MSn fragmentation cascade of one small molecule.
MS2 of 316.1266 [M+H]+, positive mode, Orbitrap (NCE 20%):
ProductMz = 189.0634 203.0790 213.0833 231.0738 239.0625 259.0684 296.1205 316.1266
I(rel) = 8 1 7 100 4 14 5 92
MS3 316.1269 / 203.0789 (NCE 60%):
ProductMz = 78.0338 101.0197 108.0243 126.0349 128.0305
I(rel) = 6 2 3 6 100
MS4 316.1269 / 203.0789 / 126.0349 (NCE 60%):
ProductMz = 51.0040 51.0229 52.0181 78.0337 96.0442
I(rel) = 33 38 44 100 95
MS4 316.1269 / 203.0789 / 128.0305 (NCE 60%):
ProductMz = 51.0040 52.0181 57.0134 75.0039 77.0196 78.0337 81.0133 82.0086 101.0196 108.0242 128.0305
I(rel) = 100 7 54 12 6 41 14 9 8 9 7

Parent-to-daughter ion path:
C14H17F3N3O2+, minus C5H7NO2 gives C9H10F3N2+, minus C3H6FN gives C6H4F2N+
FORMULA: C14H16F3N3O2
NAME: N-cyclopropyl-4-[3-(trifluoromethyl)pyridin-2-yl]morpholine-2-carboxamide
SMILES: O=C(NC1CC1)C1CN(c2ncccc2C(F)(F)F)CCO1
